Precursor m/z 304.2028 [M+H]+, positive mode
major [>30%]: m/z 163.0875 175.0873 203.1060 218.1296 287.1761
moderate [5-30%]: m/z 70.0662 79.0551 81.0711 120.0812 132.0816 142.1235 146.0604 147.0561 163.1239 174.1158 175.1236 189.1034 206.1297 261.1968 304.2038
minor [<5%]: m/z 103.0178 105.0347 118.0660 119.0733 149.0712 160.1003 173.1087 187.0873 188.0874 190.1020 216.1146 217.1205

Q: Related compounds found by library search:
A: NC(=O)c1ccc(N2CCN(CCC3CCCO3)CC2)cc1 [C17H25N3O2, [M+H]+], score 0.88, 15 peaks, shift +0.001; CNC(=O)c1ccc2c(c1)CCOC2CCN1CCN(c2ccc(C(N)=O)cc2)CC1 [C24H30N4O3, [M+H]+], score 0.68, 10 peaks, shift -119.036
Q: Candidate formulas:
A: C10H25N9S (+0.5 ppm), C14H26FN3O3 (-1.0 ppm), C17H25N3O2 (+2.8 ppm), C12H25F4N3O (+7.1 ppm), C14H26F5N (-10.0 ppm); 11 CHNOPSFCl formulas within 10 ppm
Q: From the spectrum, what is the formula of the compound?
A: C17H25N3O2
Q: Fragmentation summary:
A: 287.1761 C17H23N2O2+; 218.1296 C12H16N3O+; 175.0873 C10H11N2O+; 163.0875 C9H11N2O+; 147.0561 C8H7N2O+
Q: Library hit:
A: 4-{4-[(oxan-3-yl)methyl]piperazin-1-yl}benzamide
Q: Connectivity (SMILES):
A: NC(=O)c1ccc(N2CCN(CC3CCCOC3)CC2)cc1
Q: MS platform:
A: Bruker timsTOF Pro 2
Q: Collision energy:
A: 40 eV
Q: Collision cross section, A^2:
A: 179.3
